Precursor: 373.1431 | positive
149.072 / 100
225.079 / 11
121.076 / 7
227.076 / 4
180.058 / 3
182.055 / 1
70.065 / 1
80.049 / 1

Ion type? [M+H]+. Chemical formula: C19H21ClN4O2. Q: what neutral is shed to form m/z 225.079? C8H8N2O. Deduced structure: Cc1ccc(NC(=O)NC2CCCN(c3ccccc3Cl)C2=O)c(C)n1. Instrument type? Bruker timsTOF Pro 2. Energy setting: 20/40/60 eV combined. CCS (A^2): 189.9.
